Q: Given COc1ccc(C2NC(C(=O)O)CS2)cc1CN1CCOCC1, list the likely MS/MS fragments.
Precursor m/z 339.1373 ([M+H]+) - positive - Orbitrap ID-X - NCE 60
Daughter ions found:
58.995:0.334,
86.006:0.392,
118.065:0.351,
132.012:0.636,
148.076:0.419,
160.076:0.455,
167.053:1.000,
176.053:0.438
